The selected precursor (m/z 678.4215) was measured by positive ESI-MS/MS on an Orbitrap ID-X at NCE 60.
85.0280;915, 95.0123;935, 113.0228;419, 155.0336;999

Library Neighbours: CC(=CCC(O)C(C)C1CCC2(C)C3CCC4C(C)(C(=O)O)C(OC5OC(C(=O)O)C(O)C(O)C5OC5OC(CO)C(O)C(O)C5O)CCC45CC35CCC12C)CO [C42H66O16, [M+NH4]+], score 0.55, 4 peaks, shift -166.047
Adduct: [M+NH4]+
Neutral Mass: 660.3873
Formula: C37H56O10
Np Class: Terpenoids / Triterpenoids
Smiles: COC(=O)C1OC(OC2CCC3(C)C(CCC4(C)C3CC=C3C5CC(C)(C)CCC5(C(=O)O)CCC34C)C2(C)C=O)C(O)C(O)C1O
Name: gypsogenin-3-O-glucuronide
Main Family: Caryophyllaceae
